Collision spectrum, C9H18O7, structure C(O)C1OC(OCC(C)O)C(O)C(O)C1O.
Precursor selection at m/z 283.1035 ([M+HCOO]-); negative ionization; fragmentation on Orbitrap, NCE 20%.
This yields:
peak_mz | 44.9978 | 237.0970 | 161.0452 | 101.0241
Relative | 1000 | 99 | 33 | 20
assignment | CHO2- | C9H17O7- | C6H9O5- | C4H5O3-
